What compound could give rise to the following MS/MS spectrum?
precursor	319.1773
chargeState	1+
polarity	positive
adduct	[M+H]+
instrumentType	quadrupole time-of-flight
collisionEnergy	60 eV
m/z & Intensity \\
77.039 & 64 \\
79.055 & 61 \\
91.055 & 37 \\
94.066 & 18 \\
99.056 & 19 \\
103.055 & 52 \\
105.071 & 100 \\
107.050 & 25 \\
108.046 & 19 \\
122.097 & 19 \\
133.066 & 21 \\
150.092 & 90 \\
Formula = C16H22N4O3
Smiles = COCc1ccc(C2CCCN2C(=O)NCCn2ccnc2)o1
